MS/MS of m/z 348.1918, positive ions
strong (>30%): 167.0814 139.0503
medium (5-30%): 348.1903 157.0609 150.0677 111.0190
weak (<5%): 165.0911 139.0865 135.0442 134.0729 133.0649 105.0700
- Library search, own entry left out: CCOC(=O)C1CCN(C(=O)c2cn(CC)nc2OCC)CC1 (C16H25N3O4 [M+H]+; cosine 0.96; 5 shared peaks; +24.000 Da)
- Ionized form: [M+H]+
- Mass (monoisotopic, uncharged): 347.1845
- Formula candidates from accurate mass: C18H25N3O4 (0.0 ppm), C9H27FN7O4P (-0.3 ppm), C16H27F2N3OS (+0.7 ppm), C14H29F3NO3P (+2.3 ppm), C19H26FN3S (+4.0 ppm); 19 CHNOPSFCl formulas within 5 ppm
- Composition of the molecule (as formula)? C18H25N3O4
- Parent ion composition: C18H26N3O4+
- Determine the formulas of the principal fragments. 167.0814 C8H11N2O2+; 165.0911 C10H13O2+; 150.0677 C9H10O2+; 139.0503 C6H7N2O2+
- SMILES: CCOc1nn(CC)cc1C(=O)NCCc1ccc(OC)c(OC)c1
- Instrument: Orbitrap ID-X
- Which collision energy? NCE 20/30/60 merged
